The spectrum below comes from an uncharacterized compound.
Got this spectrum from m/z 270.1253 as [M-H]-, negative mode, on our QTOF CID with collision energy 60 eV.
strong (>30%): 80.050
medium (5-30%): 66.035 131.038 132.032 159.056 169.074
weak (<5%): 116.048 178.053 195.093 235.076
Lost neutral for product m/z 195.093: C2H5NO2
What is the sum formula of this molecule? C15H17N3O2
Annotated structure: Cc1ccc(NC(=O)c2cccn2C)c(C(=O)NC)c1
